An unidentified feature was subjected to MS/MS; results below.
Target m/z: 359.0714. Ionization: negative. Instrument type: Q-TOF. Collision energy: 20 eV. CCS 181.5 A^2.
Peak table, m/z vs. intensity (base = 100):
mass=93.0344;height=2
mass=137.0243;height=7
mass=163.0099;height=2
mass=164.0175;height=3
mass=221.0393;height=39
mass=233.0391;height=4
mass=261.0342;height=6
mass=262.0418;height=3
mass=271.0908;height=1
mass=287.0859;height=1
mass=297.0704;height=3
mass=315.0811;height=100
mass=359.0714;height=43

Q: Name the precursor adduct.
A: [M-H]-
Q: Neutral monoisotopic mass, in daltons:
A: 360.0780
Q: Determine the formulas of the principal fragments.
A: 315.0811 C16H15N2O3S-; 297.0704 C16H13N2O2S-; 233.0391 C11H9N2O2S-; 221.0393 C10H9N2O2S-; 164.0175 C8H6NOS-; 137.0243 C7H5O3-
Q: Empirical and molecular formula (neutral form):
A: C17H16N2O5S
Q: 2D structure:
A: Cc1oc(CN(C)C(=O)c2ccc3c(c2)NC(=O)CS3)cc1C(=O)O
